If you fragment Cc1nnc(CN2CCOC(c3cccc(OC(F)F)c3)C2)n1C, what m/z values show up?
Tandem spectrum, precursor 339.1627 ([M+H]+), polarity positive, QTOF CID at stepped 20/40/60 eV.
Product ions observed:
98.0717 <6.1> "C4H8N3+" / 103.0545 <7.6> "C8H7+" / 115.0546 <5.5> "C9H7+" / 117.0705 <5.7> / 121.0650 <6.8> "C8H9O+" / 157.0464 <14.3> "C8H7F2O+" / 183.0584 <6.0> / 212.0887 <31.9> "C11H12F2NO+" / 242.0994 <100.0> "C12H14F2NO2+" / 299.1511 <10.0> "C16H19N4O2+" / 319.1568 <10.6> "C16H20FN4O2+" / 339.1636 <49.2> "C16H21F2N4O2+"
